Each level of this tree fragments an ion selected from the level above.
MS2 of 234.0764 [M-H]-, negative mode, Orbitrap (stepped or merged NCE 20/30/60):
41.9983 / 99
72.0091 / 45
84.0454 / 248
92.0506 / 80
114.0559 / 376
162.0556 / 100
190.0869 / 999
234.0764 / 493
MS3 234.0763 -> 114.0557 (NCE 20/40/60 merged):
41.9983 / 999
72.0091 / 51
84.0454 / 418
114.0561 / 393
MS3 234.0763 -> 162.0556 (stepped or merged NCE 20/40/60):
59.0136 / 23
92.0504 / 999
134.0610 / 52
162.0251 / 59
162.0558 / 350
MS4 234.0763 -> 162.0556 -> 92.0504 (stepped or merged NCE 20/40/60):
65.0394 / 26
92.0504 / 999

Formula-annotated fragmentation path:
C12H12NO4- -(C7H4O2)-> C5H8NO2-
C12H12NO4- -(C3H4O2)-> C9H8NO2- -(C3H2O2)-> C6H6N-
Give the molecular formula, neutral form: C12H13NO4. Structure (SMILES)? O=C(O)c1cccc(NC(=O)C2CCCO2)c1.
